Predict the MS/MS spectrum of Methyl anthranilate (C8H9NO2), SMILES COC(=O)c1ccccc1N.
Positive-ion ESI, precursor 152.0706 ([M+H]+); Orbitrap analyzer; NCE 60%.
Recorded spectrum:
65.0382[97], 92.0490[100] [C6H6N+], 110.0596[4] [C6H8NO+], 120.0440[24] [C7H6NO+]
